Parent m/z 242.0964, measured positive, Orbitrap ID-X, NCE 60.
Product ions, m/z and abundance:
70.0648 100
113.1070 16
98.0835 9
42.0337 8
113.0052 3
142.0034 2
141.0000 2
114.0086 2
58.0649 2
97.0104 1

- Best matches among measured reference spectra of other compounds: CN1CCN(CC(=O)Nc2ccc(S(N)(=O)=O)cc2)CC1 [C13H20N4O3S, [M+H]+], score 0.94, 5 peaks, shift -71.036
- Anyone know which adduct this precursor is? [M+H]+
- What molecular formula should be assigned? C10H15N3O2S
- Suggested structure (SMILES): CN1CCN(Cc2nc(C(=O)O)cs2)CC1
